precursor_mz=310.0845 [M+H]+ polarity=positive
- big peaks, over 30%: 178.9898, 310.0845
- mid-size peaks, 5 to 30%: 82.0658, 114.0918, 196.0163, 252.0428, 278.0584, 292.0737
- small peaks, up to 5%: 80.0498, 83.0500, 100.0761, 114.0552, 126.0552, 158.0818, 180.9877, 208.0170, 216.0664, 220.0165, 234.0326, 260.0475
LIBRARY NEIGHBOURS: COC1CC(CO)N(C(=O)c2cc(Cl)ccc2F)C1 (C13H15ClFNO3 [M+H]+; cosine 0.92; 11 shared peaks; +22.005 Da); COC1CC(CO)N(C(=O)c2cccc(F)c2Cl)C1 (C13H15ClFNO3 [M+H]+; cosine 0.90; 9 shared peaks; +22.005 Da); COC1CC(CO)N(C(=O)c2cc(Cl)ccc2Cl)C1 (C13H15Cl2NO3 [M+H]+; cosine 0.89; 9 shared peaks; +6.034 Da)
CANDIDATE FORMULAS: C15H16ClNO4 (+1.4 ppm), C8H18F2NO7P (-5.4 ppm), C14H11N7S (-7.9 ppm); 56 CHNOPSFCl formulas within 10 ppm
FORMULA: C15H16ClNO4
FRAGMENTS: 278.0584 C14H13ClNO3+; 178.9898 C9H4ClO2+; 114.0918 C6H12NO+
GROUPS: amide, alcohol, methoxy, benzene ring, pyrrolidine, furan, aryl chloride
SMILES: c1(Cl)c(C(=O)N2CC(OC)CC2CO)oc2ccccc12
INSTRUMENT: Bruker timsTOF Pro 2
COLLISION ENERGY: 20 eV
CCS: 168.4
